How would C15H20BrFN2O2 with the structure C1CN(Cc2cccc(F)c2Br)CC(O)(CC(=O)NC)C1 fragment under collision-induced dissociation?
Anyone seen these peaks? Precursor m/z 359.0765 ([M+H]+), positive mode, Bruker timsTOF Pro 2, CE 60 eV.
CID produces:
+++ (>30%): m/z 108.0372 [C7H5F+], 186.9558 [C7H5BrF+]
++ (5-30%): m/z 96.0806 [C6H10N+], 107.0295 [C7H4F+]
+ (<5%): m/z 282.0295 [C13H14BrFN+]
CCS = 171.4
